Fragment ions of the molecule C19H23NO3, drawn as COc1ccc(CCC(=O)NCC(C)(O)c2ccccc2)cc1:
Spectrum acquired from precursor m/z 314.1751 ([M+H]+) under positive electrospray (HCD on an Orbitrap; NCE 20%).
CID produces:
mz|int|assignment
296.1646|305|C19H22NO2+
134.0959|1000|C9H12N+
121.0643|70|C8H9O+
